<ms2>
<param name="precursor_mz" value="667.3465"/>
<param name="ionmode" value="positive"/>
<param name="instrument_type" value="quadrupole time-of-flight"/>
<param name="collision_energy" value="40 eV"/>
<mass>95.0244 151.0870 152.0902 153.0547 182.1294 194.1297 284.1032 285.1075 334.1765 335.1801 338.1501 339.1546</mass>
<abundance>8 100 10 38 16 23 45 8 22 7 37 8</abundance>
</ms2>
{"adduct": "[2M+H]+", "neutral_mass": "333.1689", "formula": "C17H23N3O4", "fragments": "284.1032 C15H14N3O3+; 153.0547 C8H9O3+; 151.0870 C8H11N2O+", "groups": "ester; amide; methoxy; furan; pyrazole", "smiles": "COC(=O)c1cc(CN(C)C(=O)c2cnn(C(C)(C)C)c2)oc1C"}
